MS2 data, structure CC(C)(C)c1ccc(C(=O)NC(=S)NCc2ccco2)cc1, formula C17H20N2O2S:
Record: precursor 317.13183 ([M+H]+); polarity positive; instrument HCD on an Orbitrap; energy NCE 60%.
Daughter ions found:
53.03828[160] C4H5+
81.03307[999] C5H5O+
161.09560[91] C11H13O+
